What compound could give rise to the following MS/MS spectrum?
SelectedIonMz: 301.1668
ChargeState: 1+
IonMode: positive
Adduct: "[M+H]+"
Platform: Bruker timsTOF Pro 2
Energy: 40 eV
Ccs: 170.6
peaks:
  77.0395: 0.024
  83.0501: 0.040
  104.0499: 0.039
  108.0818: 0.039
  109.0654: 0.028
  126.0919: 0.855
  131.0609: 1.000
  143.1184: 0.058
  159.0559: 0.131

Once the [M+H]+ adduct is accounted for, M = 301.1668 - 1.0073 = 300.1595 Da.
Within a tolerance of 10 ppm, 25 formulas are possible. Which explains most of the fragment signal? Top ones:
C9H20N10S +0.7 ppm, 47%
C14H25N2O3P -2.5 ppm, 47%
C16H20N4O2 +3.0 ppm, 95%
C9H17FN10O +8.1 ppm, 89%
C11H18F2N8 -9.1 ppm, 47%
Selected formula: C16H20N4O2 (error +3.0 ppm, RDBE 9).
Can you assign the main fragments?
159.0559 C9H7N2O+, loss of C7H14N2O
143.1184 C7H15N2O+, loss of C9H6N2O
131.0609 C8H7N2+, loss of C8H14N2O2
126.0919 C7H12NO+, loss of C9H9N3O
83.0501 C5H7O+, loss of C11H14N4O
Substructure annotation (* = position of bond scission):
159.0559 *C(=O)Cc1n[nH]c2ccccc12
143.1184 *N1CCCC(CC(N)=O)C1
131.0609 *Cc1n[nH]c2ccccc12
Answer: C16H20N4O2, O=C(Cc1n[nH]c2ccccc12)N1CCCC(CC(N)=O)C1
